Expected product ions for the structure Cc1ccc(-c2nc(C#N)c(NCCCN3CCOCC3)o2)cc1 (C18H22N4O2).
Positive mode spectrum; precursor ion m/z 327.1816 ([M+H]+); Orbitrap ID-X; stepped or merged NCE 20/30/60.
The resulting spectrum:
Mass	norm. int.	label
70.0648	0.03	C4H8N+
100.0754	0.33	C5H10NO+
102.0909	0.06	C5H12NO+
103.0539	0.04
117.0569	0.02
118.0648	0.03
119.0489	0.04
126.0911	0.08	C7H12NO+
127.0862	0.02	C6H11N2O+
128.1068	0.23	C7H14NO+
155.0600	0.18	C10H7N2+
157.0758	0.20	C10H9N2+
171.1127	0.88
183.0551	0.06	C11H7N2O+
240.1130	0.28	C14H14N3O+
327.1811	1.00	C18H23N4O2+
